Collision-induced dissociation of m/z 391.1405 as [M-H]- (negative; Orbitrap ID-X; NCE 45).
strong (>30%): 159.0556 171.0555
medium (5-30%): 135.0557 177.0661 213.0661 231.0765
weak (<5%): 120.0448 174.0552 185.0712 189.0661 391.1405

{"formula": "C21H20N4O4", "smiles": "CN1C(=O)COc2cc(NC(=O)CCCc3nc(=O)c4ccccc4[nH]3)ccc21"}
